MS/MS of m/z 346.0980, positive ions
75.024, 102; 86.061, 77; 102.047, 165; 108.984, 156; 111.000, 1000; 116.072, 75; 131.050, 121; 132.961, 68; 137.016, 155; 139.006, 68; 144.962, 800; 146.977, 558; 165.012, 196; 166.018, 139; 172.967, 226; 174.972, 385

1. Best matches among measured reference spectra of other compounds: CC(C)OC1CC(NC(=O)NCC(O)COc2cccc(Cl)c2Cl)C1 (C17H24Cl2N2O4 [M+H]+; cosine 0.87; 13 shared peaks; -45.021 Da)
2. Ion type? [M+H]+
3. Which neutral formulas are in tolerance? C16H21Cl2NO3 (+2.5 ppm), C14H23Cl2F2NS (+3.2 ppm), C9H17ClF5N3O3 (+8.3 ppm); 86 CHNOPSFCl formulas within 10 ppm
4. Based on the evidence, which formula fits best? C16H21Cl2NO3
5. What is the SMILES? C1CCC12CC(NCC(O)COc1cccc(Cl)c1Cl)CO2
6. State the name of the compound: 1-(2,3-dichlorophenoxy)-3-({5-oxaspiro[3.4]octan-7-yl}amino)propan-2-ol
7. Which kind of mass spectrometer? Bruker timsTOF Pro 2
8. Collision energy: 60 eV
9. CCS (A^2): 178.3
